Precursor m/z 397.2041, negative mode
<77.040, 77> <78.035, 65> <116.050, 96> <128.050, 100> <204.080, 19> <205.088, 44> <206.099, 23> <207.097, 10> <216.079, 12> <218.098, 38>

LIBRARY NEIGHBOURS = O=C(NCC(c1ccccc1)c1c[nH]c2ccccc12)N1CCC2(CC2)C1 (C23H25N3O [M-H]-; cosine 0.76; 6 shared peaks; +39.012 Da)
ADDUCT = [M-H]-
FORMULA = C25H26N4O
PRECURSOR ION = C25H25N4O-
FRAGMENTS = 128.050 C9H6N-; 116.050 C8H6N-; 77.040 C6H5-
RDBE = 15
SMILES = CCN(Cc1ccncc1)C(=O)NCC(c1ccccc1)c1c[nH]c2ccccc12
INSTRUMENT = Bruker timsTOF Pro 2
COLLISION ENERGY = 60 eV
CCS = 198.4
